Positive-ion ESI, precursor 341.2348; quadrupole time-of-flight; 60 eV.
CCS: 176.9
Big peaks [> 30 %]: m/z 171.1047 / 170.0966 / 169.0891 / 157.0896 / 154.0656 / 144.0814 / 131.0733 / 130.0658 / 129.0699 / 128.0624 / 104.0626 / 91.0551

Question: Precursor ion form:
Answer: [M+H]+
Question: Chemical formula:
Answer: C20H28N4O
Question: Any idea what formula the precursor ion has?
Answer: C20H29N4O+
Question: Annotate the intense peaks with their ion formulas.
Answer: 130.0658 C9H8N+; 104.0626 C8H8+; 91.0551 C7H7+
Question: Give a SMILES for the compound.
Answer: Cc1noc(C2CCN(Cc3ccc(CN4CCCCC4)cc3)C2)n1
